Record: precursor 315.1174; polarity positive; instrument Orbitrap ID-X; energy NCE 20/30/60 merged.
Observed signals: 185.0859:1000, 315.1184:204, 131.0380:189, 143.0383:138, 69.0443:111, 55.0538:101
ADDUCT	[M+H]+
NEUTRAL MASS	314.1096
PRECURSOR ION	C10H19N8S2+
FRAGMENTS	185.0859 C7H13N4S+; 143.0383 C4H7N4S+; 55.0538 C4H7+
FORMULA	C10H18N8S2
RDBE	6
GROUPS	thioether
SMILES	Cc1nnc(SCCCCSc2nnc(C)n2N)n1N
